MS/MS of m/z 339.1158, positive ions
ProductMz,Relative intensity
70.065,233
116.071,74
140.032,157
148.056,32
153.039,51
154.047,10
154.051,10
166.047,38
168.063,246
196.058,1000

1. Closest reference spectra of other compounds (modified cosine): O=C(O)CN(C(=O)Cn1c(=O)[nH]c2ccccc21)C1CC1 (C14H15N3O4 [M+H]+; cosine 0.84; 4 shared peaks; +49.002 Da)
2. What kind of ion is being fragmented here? [M+H]+
3. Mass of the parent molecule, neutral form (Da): 338.1078
4. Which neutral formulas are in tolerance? C16H16F2N2O4 (+2.1 ppm), C9H21F2N2O7P (+9.1 ppm), C10H15N10O2P (-9.4 ppm); 82 CHNOPSFCl formulas within 10 ppm
5. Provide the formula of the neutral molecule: C16H16F2N2O4
6. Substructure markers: 70.065 = pyrrolinium (proline/pyrrolidine immonium)
7. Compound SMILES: O=C(O)C1CCCN1C(=O)C1CCN(c2ccc(F)c(F)c2)C1=O
8. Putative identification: 1-[1-(3,4-difluorophenyl)-2-oxopyrrolidine-3-carbonyl]pyrrolidine-2-carboxylic acid
9. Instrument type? Bruker timsTOF Pro 2
10. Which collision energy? 40 eV
11. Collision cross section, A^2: 175.2
